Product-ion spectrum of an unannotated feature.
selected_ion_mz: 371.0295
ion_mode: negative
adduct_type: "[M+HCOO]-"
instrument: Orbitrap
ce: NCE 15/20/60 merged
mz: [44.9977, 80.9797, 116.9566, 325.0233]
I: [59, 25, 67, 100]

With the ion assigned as [M+HCOO]-, the free molecule has mass 371.0295 - 44.9982 = 326.0313.
60 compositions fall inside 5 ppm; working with C14H15ClN2OS2 (-0.4 ppm; RDBE 8).
Candidate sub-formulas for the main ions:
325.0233 C14H14ClN2OS2-, loss of formic acid from the adduct (CH2O2)
116.9566 C4H2ClS-, loss of C11H14N2O3S
Parts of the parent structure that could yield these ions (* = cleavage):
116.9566 *c1ccc(Cl)s1
Everything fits O=C(NC1CCN(Cc2ccsc2)C1)c1ccc(Cl)s1, a C14H15ClN2OS2 molecule.
